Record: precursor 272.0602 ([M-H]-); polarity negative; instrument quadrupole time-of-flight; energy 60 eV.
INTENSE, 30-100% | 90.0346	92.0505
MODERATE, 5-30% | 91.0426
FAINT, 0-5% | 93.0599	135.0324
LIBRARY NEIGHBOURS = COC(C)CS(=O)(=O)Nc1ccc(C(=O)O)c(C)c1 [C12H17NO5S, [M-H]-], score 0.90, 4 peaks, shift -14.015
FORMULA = C11H15NO5S
FRAGMENTS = 92.0505 C6H6N-, 91.0426 C6H5N-, 90.0346 C6H4N-
RDBE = 5
SMILES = O=S(=O)(CC(C)OC)Nc1ccc(C(=O)O)cc1
NAME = 4-(2-methoxypropanesulfonamido)benzoic acid
